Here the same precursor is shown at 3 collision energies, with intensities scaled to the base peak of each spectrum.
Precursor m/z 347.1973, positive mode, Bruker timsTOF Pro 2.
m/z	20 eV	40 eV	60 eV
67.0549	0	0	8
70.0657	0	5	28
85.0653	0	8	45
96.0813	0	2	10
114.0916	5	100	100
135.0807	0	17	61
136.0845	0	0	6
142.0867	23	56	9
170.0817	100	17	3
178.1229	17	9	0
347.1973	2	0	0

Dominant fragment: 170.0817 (C8H12NO3+) at low energy, 114.0916 (C6H12NO+) at high energy.
1. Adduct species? [M+H]+
2. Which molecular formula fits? C19H26N2O4
3. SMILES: COc1ccc2c(c1)N(C(=O)CN1CCCCC(O)C1=O)CCCC2
